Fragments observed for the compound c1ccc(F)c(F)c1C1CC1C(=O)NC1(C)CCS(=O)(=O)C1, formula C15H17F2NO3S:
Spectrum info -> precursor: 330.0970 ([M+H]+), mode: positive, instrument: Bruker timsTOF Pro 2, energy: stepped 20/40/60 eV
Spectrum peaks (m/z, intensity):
127.0358	19% = C7H5F2+
133.0452	35% = C9H6F+
143.0297	8% = C10H4F+
151.0359	8% = C9H5F2+
153.0517	27% = C9H7F2+
161.0397	4% = C10H6FO+
163.0360	40% = C10H5F2+
180.0386	2% = C10H6F2O+
181.0467	100% = C10H7F2O+
191.0422	5%
330.0971	5% = C15H18F2NO3S+
